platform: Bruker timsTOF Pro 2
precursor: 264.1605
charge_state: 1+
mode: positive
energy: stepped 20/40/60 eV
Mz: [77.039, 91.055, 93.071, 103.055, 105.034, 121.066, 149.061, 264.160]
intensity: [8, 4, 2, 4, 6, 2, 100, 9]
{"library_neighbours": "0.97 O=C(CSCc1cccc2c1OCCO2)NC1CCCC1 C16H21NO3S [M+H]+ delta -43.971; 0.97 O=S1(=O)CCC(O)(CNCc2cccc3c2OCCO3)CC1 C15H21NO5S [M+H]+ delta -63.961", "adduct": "[M+H]+", "candidate_formulas": "C15H21NO3 (+4.1 ppm), C13H23F2NS (+4.9 ppm), C9H22N5O2P (+8.0 ppm), C10H19F2N5O (-9.7 ppm), C8H18FN7O2 (+10.0 ppm); 10 CHNOPSFCl formulas within 10 ppm", "formula": "C15H21NO3", "fragments": "149.061 C9H9O2+; 105.034 C7H5O+; 103.055 C8H7+; 91.055 C7H7+; 77.039 C6H5+", "groups": "alcohol; secondary amine; benzene ring", "smiles": "OC1CCC(NCc2cccc3c2OCCO3)CC1", "name": "4-{[(2,3-dihydro-1,4-benzodioxin-5-yl)methyl]amino}cyclohexan-1-ol"}
